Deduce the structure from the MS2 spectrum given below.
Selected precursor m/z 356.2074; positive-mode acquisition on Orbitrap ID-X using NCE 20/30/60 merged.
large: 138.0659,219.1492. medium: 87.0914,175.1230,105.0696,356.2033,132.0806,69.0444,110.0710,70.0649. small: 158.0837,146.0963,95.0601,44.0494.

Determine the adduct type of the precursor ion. [M+H]+. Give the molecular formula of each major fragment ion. 219.1492 C13H19N2O+, 175.1230 C11H15N2+, 138.0659 C6H8N3O+, 132.0806 C9H10N+, 110.0710 C5H8N3+, 105.0696 C8H9+, 87.0914 C4H11N2+, 69.0444 C3H5N2+. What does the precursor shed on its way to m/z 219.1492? C6H7N3O. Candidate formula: C19H25N5O2. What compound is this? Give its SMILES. c1(CC(=O)N2CCN(C(=O)Nc3cc(C)nn3C)CC2)ccc(C)cc1.
